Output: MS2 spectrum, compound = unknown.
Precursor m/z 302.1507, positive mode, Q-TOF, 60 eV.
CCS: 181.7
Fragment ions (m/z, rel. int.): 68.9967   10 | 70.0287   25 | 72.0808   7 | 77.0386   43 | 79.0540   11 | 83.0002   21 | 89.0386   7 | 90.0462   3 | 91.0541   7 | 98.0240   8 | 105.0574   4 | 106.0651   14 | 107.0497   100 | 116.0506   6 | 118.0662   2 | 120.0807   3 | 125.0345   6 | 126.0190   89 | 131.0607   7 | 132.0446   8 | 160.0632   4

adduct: [M+H]+
formula: C16H19N3O3
smiles: COc1cc(C(=O)Nc2ccc(CN3CCCC3)cc2)on1
name: 3-methoxy-N-{4-[(pyrrolidin-1-yl)methyl]phenyl}-1,2-oxazole-5-carboxamide
